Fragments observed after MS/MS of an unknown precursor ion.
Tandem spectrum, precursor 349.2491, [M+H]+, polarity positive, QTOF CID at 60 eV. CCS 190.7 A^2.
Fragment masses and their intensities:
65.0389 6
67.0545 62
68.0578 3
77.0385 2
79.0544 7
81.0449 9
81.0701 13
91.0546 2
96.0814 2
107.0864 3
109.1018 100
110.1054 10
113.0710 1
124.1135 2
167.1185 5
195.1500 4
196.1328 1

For [M+H]+ the neutral molecule weighs 349.2491 - 1.0073 = 348.2418.
The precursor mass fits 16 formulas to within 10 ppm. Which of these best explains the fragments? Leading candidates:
C20H32N2O3 +1.5 ppm, 94%
C18H29FN6 -5.6 ppm, 94%
C16H28N8O +9.2 ppm, 94%
Explained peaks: C20H32N2O3 ties C18H29FN6. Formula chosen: C20H32N2O3 (+1.5 ppm, RDBE 6).
Product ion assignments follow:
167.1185 C9H15N2O+, loss of C11H18O2
109.1018 C8H13+, loss of C12H20N2O3
81.0701 C6H9+, loss of C14H24N2O3
81.0449 C4H5N2+, loss of C16H28O3
79.0544 C6H7+, loss of C14H26N2O3
67.0545 C5H7+, loss of C15H26N2O3
65.0389 C5H5+, loss of C15H28N2O3
In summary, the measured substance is C1CC2CCCC2(C(=O)NCC2CC3(CCC3)CN2C(=O)COC)C1, of composition C20H32N2O3.
